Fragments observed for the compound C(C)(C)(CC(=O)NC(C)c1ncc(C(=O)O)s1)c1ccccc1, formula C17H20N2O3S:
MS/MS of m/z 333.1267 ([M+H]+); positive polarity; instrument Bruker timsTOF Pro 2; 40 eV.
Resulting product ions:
91.055	396
112.022	43
119.086	999
129.996	88
156.012	421
